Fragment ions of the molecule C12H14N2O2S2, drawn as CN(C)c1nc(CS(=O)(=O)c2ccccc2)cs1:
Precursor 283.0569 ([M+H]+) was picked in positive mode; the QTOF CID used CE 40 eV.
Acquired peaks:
mz,intensity
70.995,8
71.060,11
97.076,36
98.006,2
100.022,5
113.029,2
114.037,7
127.033,7
141.048,100
142.056,52
143.050,10
CCS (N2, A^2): 158.6
